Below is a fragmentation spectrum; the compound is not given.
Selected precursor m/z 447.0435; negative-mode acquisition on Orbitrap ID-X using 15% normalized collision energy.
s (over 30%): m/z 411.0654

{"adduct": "[M+Cl]-", "formula": "C22H18Cl2N2O2", "smiles": "O=C(NCc1ccc(Cl)cc1)c1ccccc1C(=O)NCc1ccc(Cl)cc1"}
